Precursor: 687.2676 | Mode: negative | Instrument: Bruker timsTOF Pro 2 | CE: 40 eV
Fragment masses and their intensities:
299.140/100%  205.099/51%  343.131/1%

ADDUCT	[2M-H]-
FORMULA	C18H20N2O5
FRAGMENTS	299.140 C17H19N2O3-; 205.099 C11H13N2O2-
SMILES	COCC(=O)N1CCc2c(NC(=O)C3(C(=O)O)CC=CC3)cccc21
NAME	1-{[1-(2-methoxyacetyl)-2,3-dihydro-1H-indol-4-yl]carbamoyl}cyclopent-3-ene-1-carboxylic acid
